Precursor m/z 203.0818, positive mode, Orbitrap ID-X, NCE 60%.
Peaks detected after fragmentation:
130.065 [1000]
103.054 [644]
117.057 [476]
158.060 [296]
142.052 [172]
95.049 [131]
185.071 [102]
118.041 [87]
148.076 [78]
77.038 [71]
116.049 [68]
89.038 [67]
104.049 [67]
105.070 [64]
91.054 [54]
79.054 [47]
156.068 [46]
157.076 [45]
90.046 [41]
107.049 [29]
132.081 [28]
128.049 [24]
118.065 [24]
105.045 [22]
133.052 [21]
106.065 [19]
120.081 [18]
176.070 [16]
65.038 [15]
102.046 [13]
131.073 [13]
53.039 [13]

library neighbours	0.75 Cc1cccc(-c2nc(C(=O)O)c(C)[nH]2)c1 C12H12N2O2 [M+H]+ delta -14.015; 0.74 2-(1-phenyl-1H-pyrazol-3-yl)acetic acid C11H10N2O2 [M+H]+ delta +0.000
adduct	[M+H]+
formula	C11H10N2O2
diagnostic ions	77.038 = phenyl
rdbe	8
smiles	OC(=O)c1cc(C)ccc1-n1ccnc1
